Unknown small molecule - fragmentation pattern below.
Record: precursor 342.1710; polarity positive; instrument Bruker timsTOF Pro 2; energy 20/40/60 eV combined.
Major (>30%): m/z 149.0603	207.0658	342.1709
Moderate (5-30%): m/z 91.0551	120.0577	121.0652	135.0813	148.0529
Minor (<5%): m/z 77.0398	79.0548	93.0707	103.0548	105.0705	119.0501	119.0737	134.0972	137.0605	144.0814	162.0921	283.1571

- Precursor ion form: [M+H]+
- Formula: C20H23NO4
- Any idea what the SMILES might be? CCc1cccc(C)c1NC(=O)c1cc(C)c(OCC(=O)O)c(C)c1
- Annotated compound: 2-{4-[(2-ethyl-6-methylphenyl)carbamoyl]-2,6-dimethylphenoxy}acetic acid
